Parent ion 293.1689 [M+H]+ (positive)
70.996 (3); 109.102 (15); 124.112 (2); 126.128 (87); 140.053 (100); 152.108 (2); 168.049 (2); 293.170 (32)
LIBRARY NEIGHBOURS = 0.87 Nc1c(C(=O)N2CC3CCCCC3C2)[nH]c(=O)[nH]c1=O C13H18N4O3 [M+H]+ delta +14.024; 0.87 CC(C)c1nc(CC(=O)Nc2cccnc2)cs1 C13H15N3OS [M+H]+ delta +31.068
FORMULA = C16H24N2OS
PRECURSOR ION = C16H25N2OS+
FRAGMENTS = 140.053 C7H10NS+; 126.128 C8H16N+; 109.102 C8H13+
SMILES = c1(C(C)C)nc(CC(=O)N2CC3CCCC(C3)C2)cs1
NAME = 1-{3-azabicyclo[3.3.1]nonan-3-yl}-2-[2-(propan-2-yl)-1,3-thiazol-4-yl]ethan-1-one
INSTRUMENT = Bruker timsTOF Pro 2
COLLISION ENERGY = 40 eV
CCS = 172.5
